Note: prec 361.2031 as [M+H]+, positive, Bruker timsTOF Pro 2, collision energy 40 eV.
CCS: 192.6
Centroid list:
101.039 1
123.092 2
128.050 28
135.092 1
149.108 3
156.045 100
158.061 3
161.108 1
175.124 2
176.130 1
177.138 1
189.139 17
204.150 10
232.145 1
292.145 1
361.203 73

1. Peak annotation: 204.150 C12H18N3+, 189.139 C12H17N2+, 156.045 C10H6NO+, 149.108 C9H13N2+, 128.050 C9H6N+
2. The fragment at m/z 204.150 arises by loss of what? C10H7NO
3. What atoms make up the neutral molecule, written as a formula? C22H24N4O
4. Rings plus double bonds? 13
5. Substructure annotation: amide; benzene ring; pyridine; piperidine; imidazole
6. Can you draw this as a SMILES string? c1c(C(=O)N2CCCC(c3ncc4n3CCCC4)C2)cnc2ccccc12
7. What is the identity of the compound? 3-(3-{5H,6H,7H,8H-imidazo[1,5-a]pyridin-3-yl}piperidine-1-carbonyl)quinoline
